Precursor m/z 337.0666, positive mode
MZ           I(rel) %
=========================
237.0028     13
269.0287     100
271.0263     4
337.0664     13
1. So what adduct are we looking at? [M+H]+
2. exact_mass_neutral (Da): 336.0586
3. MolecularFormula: C14H17BrN4O
4. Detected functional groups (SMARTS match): methoxy, tertiary amine, pyridine, pyrrolidine, imidazole, aryl bromide
5. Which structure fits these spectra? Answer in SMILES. C1(c2ncc[nH]2)CC(OC)CN1Cc1cncc(Br)c1
6. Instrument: Bruker timsTOF Pro 2
7. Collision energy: 20 eV
8. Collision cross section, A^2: 166.5
